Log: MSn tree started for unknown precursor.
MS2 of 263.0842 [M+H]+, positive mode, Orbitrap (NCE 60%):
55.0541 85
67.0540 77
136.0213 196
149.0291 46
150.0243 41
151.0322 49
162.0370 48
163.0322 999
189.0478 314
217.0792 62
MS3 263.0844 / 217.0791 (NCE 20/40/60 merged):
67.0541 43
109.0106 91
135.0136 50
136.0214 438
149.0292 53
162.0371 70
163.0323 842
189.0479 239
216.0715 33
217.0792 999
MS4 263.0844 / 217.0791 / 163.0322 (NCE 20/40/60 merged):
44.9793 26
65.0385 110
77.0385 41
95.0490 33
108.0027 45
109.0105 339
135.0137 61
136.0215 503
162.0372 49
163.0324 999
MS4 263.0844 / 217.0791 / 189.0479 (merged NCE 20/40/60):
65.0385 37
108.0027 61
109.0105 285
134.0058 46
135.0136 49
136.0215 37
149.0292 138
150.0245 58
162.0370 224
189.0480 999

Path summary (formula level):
C13H15N2O2S+, minus CH2O2 gives C12H13N2S+, minus C4H6 gives C8H7N2S+
C13H15N2O2S+, minus CH2O2 gives C12H13N2S+, minus C2H4 gives C10H9N2S+
Q: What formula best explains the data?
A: C13H14N2O2S
Q: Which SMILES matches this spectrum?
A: C1(C(=O)O)CCN(c2nc3ccccc3s2)CC1
